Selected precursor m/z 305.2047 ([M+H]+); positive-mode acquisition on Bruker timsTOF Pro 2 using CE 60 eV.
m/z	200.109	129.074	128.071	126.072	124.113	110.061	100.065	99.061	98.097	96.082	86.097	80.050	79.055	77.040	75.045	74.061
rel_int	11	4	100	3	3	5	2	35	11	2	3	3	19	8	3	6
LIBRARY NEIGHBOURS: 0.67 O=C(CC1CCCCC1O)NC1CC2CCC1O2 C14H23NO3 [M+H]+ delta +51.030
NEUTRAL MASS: 304.1962
FORMULA: C15H26F2N2O2
GROUPS: amide; alcohol; tertiary amine; piperidine
SMILES: C1(C(=O)NC(CO)CN2CCCCC2)CCC(F)(F)CC1
